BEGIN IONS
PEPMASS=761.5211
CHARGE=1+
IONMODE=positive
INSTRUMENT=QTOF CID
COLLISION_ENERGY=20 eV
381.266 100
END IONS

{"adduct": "[2M+H]+", "formula": "C23H32N4O", "precursor_ion": "C46H65N8O2+"}
